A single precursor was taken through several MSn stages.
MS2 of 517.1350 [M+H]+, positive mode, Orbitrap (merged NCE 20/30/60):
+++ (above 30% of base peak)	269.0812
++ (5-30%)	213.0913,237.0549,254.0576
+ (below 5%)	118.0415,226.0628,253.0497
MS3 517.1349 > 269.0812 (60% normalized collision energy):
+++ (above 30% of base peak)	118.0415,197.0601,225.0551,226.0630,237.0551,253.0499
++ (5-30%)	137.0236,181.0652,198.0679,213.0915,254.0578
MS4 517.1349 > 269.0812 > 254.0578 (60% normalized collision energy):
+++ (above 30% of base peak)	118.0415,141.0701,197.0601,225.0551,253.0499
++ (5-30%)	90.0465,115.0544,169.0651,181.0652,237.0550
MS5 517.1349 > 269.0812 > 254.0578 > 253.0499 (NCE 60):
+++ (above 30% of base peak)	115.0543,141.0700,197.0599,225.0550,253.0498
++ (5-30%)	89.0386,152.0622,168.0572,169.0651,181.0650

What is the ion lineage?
C25H25O12+ -(C9H12O8)-> C16H13O4+ -(CH3)-> C15H10O4+ -(H)-> C15H9O4+
{"formula": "C25H24O12", "class": "Isoflavonoids / Isoflavonoid O-glycosides", "smiles": "COc1ccc(-c2coc3cc(OC4OC(COC(=O)CC(=O)O)C(O)C(O)C4O)ccc3c2=O)cc1"}
